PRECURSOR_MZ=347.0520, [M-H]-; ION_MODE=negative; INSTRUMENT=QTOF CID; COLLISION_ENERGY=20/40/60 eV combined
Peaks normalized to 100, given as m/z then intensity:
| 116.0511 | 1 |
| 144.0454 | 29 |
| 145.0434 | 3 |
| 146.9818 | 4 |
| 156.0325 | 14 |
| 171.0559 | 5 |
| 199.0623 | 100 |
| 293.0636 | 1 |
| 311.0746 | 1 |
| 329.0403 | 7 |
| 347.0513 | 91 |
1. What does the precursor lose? H2O (water) to 329.0403
2. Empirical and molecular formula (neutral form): C16H11ClF2N4O
3. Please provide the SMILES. Cc1n[nH]c(-c2ccccc2NC(=O)c2cc(F)c(F)cc2Cl)n1
4. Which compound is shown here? 2-chloro-4,5-difluoro-N-[2-(3-methyl-1H-1,2,4-triazol-5-yl)phenyl]benzamide
